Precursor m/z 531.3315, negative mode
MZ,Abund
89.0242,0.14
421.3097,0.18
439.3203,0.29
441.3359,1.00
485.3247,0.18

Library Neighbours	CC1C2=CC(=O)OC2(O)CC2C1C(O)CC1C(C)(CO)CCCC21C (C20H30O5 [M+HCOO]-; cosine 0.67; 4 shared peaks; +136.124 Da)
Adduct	[M+HCOO]-
Candidate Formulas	C25H46F4O4 (+0.2 ppm), C30H46O5 (-2.5 ppm), C22H48ClFN4O4 (-3.1 ppm), C22H47FN2O8 (+3.4 ppm), C31H50S2 (-4.3 ppm); 40 CHNOPSFCl formulas within 5 ppm
Formula	C30H46O5
Neutral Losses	CH2O2 (formic acid from the adduct) to 485.3247
Smiles	C1CC2(C)C(CCC3C4C(C(=C)C)CCC4(C(=O)O)CCC32C(=O)O)C2(C)CCC(O)C(C)(C)C12
Reported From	Heteropanax fragrans
Instrument	Orbitrap ID-X
Collision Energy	60% (normalized)
